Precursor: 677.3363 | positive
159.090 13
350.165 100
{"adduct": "[2M+Na]+", "formula": "C19H22FN3O", "fragments": "159.090 C8H12N2Na+", "smiles": "Cc1ccc(CN(C)C(=O)NC2CCCc3cc(F)ccc32)nc1", "name": "1-(6-fluoro-1,2,3,4-tetrahydronaphthalen-1-yl)-3-methyl-3-[(5-methylpyridin-2-yl)methyl]urea", "instrument": "Bruker timsTOF Pro 2", "collision_energy": "20/40/60 eV combined", "ccs": "253.4"}
